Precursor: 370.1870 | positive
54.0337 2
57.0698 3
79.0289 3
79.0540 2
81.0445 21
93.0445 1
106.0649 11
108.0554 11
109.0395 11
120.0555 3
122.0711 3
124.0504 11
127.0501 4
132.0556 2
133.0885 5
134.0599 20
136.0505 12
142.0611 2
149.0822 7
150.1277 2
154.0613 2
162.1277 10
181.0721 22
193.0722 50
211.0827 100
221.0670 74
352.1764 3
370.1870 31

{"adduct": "[M+H]+", "candidate_formulas": "C16H27ClF3N3O (+0.7 ppm), C11H27N7O5S (+0.8 ppm), C19H23N5O3 (-1.0 ppm), C15H27F3N3O2P (+1.2 ppm); 26 CHNOPSFCl formulas within 5 ppm", "formula": "C19H23N5O3", "groups": "amide; benzene ring; imidazole; pyrimidine", "smiles": "CCC(C)c1ccc(NC(=O)Cn2cnc3c2c(=O)n(C)c(=O)n3C)cc1", "instrument": "Orbitrap ID-X", "collision_energy": "NCE 20/30/60 merged"}
